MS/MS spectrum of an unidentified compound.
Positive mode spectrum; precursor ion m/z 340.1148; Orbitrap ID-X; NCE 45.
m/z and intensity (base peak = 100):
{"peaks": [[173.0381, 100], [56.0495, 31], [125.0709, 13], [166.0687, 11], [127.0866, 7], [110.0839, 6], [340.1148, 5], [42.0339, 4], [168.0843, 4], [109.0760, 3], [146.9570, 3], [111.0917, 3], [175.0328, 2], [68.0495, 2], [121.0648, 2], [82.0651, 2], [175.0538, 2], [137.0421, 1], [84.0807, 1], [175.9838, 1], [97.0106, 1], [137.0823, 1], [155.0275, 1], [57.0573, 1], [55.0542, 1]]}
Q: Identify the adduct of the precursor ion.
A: [M+H]+
Q: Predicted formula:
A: C15H21N3O2S2
Q: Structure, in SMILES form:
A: Cc1nn(C)c(C)c1S(=O)(=O)N1CCC(c2ccsc2)CC1
